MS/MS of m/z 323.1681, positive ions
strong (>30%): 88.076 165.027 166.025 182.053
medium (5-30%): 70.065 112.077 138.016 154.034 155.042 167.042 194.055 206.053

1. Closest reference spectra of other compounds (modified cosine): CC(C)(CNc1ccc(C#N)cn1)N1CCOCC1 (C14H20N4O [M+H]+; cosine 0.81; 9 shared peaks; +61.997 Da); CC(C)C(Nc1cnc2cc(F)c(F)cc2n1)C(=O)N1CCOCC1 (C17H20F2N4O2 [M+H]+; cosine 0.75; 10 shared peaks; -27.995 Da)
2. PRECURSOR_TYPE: [M+H]+
3. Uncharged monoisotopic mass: 322.1605
4. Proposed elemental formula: C16H20F2N4O
5. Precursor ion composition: C16H21F2N4O+
6. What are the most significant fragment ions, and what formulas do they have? 182.053 C8H6F2N3+, 167.042 C8H5F2N2+, 165.027 C8H3F2N2+, 88.076 C4H10NO+, 70.065 C4H8N+
7. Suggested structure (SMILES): CC(C)(CNc1cnc2cc(F)c(F)cc2n1)N1CCOCC1
8. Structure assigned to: 6,7-difluoro-N-[2-methyl-2-(morpholin-4-yl)propyl]quinoxalin-2-amine
9. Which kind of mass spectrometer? Bruker timsTOF Pro 2
10. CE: 60 eV
11. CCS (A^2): 170.2
